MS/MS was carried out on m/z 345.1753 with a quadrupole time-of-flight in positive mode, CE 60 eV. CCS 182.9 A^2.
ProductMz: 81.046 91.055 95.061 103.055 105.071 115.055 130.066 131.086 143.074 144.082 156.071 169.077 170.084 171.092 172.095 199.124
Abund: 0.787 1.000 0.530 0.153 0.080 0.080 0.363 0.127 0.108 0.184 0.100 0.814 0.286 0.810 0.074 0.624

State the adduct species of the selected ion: [M+H]+
Molecular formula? C18H24N4OS
Structure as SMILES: O=C(NCc1nccn1CCCc1ccccc1)NCC1CSC1
